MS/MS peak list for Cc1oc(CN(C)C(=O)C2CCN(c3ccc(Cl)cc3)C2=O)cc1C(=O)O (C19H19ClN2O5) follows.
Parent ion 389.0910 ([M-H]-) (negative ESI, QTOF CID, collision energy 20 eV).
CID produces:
124.0757:17[C7H10NO-] 162.0922:12[C10H12NO-] 168.0667:36[C8H10NO3-] 194.0381:8[C10H9ClNO-] 265.0747:16[C13H14ClN2O2-] 291.0505:10 345.1011:100[C18H18ClN2O3-] 389.0908:67[C19H18ClN2O5-]
Ion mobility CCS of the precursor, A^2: 204.6
